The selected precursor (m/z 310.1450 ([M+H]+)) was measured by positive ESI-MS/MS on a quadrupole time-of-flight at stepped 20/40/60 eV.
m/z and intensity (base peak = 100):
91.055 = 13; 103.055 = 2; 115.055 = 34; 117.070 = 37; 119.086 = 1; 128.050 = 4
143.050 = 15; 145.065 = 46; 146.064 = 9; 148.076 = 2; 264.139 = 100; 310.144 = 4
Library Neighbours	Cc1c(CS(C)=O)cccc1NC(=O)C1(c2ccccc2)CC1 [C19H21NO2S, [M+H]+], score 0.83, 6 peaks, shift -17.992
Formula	C19H19NO3
Smiles	CC(C(=O)O)c1cccc(NC(=O)c2cccc3c2CCC3)c1
